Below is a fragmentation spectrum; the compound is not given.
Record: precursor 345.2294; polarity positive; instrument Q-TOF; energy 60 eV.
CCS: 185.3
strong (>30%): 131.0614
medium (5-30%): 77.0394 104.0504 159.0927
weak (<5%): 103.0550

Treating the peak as [M+H]+ leaves a neutral of 345.2294 - 1.0073 = 344.2221 Da.
formula_candidates=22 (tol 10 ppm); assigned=C19H28N4O2; error=+2.6 ppm; rdbe=8
Annotated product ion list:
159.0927 C10H11N2+, loss of C9H18N2O2
131.0614 C8H7N2+, loss of C11H22N2O2
104.0504 C7H6N+, loss of C12H23N3O2
77.0394 C6H5+, loss of C13H24N4O2; phenyl
Note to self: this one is CCn1nc(CN2CCCC(O)(CC(=O)N(C)C)C2)c2ccccc21, C19H28N4O2.
